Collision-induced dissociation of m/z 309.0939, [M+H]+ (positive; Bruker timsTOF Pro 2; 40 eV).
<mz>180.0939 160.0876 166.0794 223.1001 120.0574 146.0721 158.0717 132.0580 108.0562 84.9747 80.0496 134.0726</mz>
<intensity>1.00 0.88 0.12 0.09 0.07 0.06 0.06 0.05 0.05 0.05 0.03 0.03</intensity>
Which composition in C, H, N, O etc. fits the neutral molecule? C12H13FN6OS
Detected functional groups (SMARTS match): amide, aniline nitrogen, pyrrolidine
Predicted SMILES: O=C(NCC1CC(F)CN1c1cccnn1)c1cnns1
